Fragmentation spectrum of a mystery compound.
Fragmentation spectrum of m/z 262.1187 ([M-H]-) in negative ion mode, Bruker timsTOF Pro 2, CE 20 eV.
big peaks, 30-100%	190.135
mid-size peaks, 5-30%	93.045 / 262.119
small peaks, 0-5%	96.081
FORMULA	C13H17N3O3
RDBE	7
GROUPS	carboxylic acid, amide, pyrimidine
SMILES	Cc1nccc(C(=O)N2CCCCCC2C(=O)O)n1
